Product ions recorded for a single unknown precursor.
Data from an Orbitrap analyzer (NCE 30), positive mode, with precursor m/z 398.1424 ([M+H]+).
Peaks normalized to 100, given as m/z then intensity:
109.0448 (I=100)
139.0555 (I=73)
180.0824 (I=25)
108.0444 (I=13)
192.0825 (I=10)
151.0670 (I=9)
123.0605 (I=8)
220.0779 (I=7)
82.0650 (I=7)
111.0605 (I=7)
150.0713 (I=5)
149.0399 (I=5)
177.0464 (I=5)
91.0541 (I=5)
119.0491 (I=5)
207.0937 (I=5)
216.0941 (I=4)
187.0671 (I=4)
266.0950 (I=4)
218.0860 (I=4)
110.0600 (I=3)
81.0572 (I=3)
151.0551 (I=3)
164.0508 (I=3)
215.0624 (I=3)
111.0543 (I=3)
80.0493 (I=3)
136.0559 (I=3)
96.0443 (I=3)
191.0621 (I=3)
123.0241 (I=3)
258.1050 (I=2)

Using [M+H]+, the arithmetic 398.1424 - 1.0073 gives 397.1351 Da for M.
65 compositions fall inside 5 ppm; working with C20H17F2N5O2 (+0.2 ppm; RDBE 14).
MS2 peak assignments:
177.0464 C9H6FN2O+, loss of C11H12FN3O
151.0670 C8H8FN2+, loss of C12H10FN3O2
139.0555 C8H8FO+, loss of C12H10FN5O
123.0605 C8H8F+, loss of C12H10FN5O2
111.0605 C7H8F+, loss of C13H10FN5O2
109.0448 C7H6F+, loss of C13H12FN5O2; fluorobenzyl
91.0541 C7H7+, loss of C13H11F2N5O2; benzyl/tropylium
Cleavage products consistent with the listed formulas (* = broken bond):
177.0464 *c1nc(Cc2cccc(F)c2)no1
139.0555 *CCOc1ccc(F)cc1
111.0605 *Cc1cccc(F)c1
109.0448 *Cc1cccc(F)c1
Formula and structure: C20H17F2N5O2; Cc1c(-c2nc(Cc3cccc(F)c3)no2)nnn1CCOc1ccc(F)cc1
